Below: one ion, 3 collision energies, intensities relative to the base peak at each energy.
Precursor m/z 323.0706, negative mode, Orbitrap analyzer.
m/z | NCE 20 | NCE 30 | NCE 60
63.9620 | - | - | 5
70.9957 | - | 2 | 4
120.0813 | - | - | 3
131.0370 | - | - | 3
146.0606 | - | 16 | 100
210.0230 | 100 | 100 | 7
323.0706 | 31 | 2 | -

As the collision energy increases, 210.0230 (C9H8NO3S-) gives way to 146.0606 (C9H8NO-) as the dominant ion.
Precursor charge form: [M-H]-. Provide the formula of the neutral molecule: C14H16N2O5S. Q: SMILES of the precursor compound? CN1C(=O)Cc2cc(S(=O)(=O)N3CCCC3C(=O)O)ccc21.
